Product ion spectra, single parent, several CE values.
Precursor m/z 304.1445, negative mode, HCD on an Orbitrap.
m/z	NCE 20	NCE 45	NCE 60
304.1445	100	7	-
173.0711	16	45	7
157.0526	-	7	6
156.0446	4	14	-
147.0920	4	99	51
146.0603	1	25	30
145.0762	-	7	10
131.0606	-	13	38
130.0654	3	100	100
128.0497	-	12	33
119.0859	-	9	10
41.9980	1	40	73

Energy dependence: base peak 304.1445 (C19H18N3O-) at low CE -> 130.0654 (C9H8N-) at high CE.
Ion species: [M-H]-
Molecular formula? C19H19N3O
Q: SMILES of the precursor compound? O=C(Cc1c[nH]c2ccccc12)NN=Cc1ccc(C)cc1C
